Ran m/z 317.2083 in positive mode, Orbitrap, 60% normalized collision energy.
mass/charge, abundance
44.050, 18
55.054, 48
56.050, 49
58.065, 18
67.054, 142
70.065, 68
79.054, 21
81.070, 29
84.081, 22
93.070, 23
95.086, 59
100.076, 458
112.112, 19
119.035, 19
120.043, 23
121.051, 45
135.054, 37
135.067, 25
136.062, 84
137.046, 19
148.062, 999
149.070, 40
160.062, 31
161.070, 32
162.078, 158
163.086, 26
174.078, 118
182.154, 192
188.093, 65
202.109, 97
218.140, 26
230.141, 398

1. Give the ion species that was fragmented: [M+H]+
2. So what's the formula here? C16H24N6O
3. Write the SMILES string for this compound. c1nc(N2CCC(CCN3CCOCC3)CC2)c2cn[nH]c2n1
